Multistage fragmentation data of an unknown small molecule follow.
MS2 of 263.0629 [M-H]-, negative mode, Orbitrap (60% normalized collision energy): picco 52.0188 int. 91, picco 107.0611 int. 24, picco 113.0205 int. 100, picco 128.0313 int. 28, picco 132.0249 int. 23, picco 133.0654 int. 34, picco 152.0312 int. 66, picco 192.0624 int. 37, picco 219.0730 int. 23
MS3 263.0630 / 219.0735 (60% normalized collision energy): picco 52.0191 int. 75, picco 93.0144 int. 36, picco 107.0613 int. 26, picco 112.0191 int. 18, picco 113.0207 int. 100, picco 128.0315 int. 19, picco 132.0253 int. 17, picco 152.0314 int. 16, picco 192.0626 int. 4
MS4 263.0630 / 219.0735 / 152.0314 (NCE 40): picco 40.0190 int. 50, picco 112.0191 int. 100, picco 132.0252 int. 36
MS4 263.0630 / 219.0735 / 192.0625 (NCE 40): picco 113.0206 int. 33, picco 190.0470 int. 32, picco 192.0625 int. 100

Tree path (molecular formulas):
C13H9F2N2O2-, minus CO2 gives C12H9F2N2-, minus CHN gives C11H8F2N-
From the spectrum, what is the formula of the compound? C13H10F2N2O2. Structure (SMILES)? O=C(O)c1nn(-c2ccc(F)c(F)c2)c2c1CCC2.
